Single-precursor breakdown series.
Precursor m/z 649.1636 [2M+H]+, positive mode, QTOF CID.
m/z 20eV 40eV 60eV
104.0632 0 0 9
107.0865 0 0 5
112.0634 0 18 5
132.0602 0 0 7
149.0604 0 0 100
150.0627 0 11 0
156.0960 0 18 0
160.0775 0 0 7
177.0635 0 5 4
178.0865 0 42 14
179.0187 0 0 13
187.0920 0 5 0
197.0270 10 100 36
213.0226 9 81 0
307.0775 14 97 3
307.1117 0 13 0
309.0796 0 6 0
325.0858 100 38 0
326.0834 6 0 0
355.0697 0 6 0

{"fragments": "197.0270 C9H9O3S+, 149.0604 C9H9O2+, 112.0634 C5H8N2O+", "formula": "C14H16N2O5S", "smiles": "CCc1oncc1NS(=O)(=O)c1cc(C)c(C)c(C(=O)O)c1"}
